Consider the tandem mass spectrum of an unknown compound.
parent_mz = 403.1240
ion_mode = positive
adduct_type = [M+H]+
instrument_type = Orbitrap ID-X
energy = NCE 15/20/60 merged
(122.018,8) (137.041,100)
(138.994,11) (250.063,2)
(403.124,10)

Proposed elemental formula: C21H23ClN2O2S. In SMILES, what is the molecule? CSc1ccc(CNC(=O)C2CCCN(C(=O)c3ccccc3Cl)C2)cc1. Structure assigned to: 1-(2-CHLOROBENZOYL)-N-{[4-(METHYLSULFANYL)PHENYL]METHYL}PIPERIDINE-3-CARBOXAMIDE.
